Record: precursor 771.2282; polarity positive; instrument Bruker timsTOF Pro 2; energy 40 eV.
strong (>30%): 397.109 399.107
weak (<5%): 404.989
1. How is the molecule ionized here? [2M+Na]+
2. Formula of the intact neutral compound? C20H20ClFN2O2
3. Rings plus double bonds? 11
